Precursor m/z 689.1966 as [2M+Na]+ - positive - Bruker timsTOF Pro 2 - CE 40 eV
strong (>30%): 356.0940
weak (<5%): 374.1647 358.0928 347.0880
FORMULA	C17H19NO4S
PRECURSOR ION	C34H38N2NaO8S2+
